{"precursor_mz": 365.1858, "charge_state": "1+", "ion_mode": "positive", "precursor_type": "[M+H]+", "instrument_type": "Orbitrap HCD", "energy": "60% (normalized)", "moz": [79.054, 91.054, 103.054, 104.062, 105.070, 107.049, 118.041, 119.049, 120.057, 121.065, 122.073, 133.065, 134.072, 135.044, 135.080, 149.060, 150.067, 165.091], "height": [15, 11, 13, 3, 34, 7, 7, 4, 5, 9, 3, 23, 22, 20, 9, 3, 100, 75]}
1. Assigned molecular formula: C22H24N2O3
2. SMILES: COc1ccc(CCn2c(C)nc(=O)c(-c3ccccc3)c2C)cc1OC
